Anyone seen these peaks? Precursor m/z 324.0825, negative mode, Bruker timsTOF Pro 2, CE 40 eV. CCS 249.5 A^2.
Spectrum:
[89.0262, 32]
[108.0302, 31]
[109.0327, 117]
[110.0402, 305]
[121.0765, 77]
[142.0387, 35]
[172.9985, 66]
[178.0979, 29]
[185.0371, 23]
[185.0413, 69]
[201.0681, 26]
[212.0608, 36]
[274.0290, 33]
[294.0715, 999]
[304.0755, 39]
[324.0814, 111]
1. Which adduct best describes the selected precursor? [M-H]-
2. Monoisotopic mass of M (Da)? 325.0896
3. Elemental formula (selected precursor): C14H15FN3O3S-
4. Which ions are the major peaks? 304.0755 C14H14N3O3S-, 294.0715 C13H13FN3O2S-, 274.0290 C12H8N3O3S-, 121.0765 C7H9N2-
5. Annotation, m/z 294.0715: C13H13FN3O2S-
6. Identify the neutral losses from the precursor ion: FH (hydrogen fluoride) to 304.0755; CH2O (formaldehyde) to 294.0715
7. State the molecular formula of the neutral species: C14H16FN3O3S
8. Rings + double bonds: 8
9. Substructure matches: alcohol; aniline nitrogen; sulfonamide; benzene ring; imidazole; aryl fluoride
10. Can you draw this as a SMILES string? O=S(=O)(Nc1c(F)cccc1CO)c1cn2c(n1)CCCC2
